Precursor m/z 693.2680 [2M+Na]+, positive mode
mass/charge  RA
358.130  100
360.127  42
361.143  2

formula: C17H22ClN3O2
instrument: Bruker timsTOF Pro 2
collision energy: 60 eV
ccs: 249.9
